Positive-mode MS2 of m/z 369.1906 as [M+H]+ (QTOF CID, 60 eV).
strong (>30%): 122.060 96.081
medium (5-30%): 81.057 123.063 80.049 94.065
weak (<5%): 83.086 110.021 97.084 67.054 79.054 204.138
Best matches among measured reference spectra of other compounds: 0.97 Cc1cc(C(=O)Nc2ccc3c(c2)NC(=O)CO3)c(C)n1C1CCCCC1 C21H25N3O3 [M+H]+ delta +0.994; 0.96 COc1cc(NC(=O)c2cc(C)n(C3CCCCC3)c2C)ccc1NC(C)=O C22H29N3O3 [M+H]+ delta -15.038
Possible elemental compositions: C13H29FN6OS2 (+1.3 ppm), C18H23F3N4O (+2.5 ppm), C11H26FN8O3P (-4.4 ppm), C23H28O2S (+6.3 ppm), C15H32N2O4S2 (+8.1 ppm); 58 CHNOPSFCl formulas within 10 ppm
What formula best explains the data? C18H23F3N4O
Rings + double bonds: 8
Elucidated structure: Cc1cc(C(=O)Nc2cnn(CC(F)(F)F)c2)c(C)n1C1CCCCC1
